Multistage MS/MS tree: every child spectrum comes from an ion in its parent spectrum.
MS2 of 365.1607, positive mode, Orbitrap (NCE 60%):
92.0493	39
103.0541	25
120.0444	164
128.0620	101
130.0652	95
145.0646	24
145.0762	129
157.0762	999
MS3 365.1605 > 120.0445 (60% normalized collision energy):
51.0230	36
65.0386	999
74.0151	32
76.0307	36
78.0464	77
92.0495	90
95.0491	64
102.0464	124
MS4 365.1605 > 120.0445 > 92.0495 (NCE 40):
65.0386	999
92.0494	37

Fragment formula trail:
C20H21N4O3+ -(C13H15N3O2)-> C7H6NO+ -(CO)-> C6H6N+
Adduct	[M+H]+
Formula	C20H20N4O3
Smiles	CCOC(=O)c1ccc(NC(=O)NCc2ccc(-n3cccn3)cc2)cc1
